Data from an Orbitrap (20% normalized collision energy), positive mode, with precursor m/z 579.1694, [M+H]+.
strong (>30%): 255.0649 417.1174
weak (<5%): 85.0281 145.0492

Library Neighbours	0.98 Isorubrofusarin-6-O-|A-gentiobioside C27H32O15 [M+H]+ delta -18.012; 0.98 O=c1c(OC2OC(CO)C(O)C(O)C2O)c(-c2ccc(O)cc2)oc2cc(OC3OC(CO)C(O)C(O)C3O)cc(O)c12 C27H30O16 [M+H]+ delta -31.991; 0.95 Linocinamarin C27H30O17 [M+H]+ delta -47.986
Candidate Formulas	C22H24F2N10O5S (+0.2 ppm), C18H36ClFO17 (-0.7 ppm), C27H30O14 (-2.5 ppm); 402 CHNOPSFCl formulas within 5 ppm
Formula	C27H30O14
Fragments	417.1174 C21H21O9+, 255.0649 C15H11O4+
Neutral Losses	C6H10O5 (an anhydrohexose) to 417.1174
Class	Phenylpropanoids and polyketides / Flavonoids
Np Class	Shikimates and Phenylpropanoids; Flavonoids
Smiles	O=c1cc(-c2ccccc2)oc2cc(OC3OC(COC4OC(CO)C(O)C(O)C4O)C(O)C(O)C3O)cc(O)c12
Name	Chrysin 7-O-beta-gentiobioside
Reported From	Spartium junceum
